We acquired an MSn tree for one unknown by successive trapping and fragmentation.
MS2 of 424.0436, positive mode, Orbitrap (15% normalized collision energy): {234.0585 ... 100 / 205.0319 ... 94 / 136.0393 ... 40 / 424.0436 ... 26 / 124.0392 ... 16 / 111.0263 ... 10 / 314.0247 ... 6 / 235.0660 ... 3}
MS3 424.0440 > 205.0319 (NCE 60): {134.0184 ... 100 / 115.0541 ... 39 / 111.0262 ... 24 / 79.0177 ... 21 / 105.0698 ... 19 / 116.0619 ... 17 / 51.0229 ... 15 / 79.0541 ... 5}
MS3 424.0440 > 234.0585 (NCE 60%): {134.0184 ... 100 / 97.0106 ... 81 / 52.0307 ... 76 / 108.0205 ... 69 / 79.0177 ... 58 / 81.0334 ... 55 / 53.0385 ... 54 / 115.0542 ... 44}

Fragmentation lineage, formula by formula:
C19H19ClNO4S2+ -(C8H10ClNO2S)-> C11H9O2S+
C19H19ClNO4S2+ -(C7H7ClO2S)-> C12H12NO2S+
Q: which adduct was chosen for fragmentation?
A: [M+H]+
Q: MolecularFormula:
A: C19H18ClNO4S2
Q: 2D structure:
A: O=C(NCCc1cccs1)c1ccc(CS(=O)(=O)Cc2ccccc2Cl)o1
